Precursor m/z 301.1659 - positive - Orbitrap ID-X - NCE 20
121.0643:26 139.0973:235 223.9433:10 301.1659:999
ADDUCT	[M+H]+
NEUTRAL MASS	300.1586
CANDIDATE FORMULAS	C16H20N4O2 (0.0 ppm), C12H25FO7 (+0.6 ppm), C13H21FN4O3 (-3.8 ppm); 13 CHNOPSFCl formulas within 5 ppm
FORMULA	C16H20N4O2
SMILES	COc1ccccc1CCC(=O)N1CCn2c(C)nnc2C1
